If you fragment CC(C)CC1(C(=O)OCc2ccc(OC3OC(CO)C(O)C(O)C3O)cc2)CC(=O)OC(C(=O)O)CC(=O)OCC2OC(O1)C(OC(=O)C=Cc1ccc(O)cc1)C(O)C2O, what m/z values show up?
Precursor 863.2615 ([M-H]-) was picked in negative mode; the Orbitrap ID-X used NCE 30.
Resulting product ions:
strong: 187.040 [C11H7O3-] | medium: 157.014,205.050 [C11H9O4-],115.003,217.034,153.055,163.040 [C9H7O3-],161.061 [C10H9O2-],171.066,113.024 [C5H5O3-],133.014 | weak: 325.091
